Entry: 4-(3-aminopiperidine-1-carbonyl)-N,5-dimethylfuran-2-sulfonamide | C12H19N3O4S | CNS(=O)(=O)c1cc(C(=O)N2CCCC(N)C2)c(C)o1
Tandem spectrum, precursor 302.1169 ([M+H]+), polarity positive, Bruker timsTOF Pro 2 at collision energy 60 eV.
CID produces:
major (>30%): 109.0287 [C6H5O2+],128.9641,202.0176 [C7H8NO4S+]
moderate (5-30%): 78.0006 [CH4NOS+],84.0810 [C5H10N+],97.0290,108.0208,110.0601 [C6H8NO+],160.0062 [C5H6NO3S+]
minor (<5%): 84.0464 [C4H6NO+],93.9947 [CH4NO2S+],106.0647 [C7H8N+],125.0234,134.0965 [C9H12N+],147.0680 [C9H9NO+],163.0978
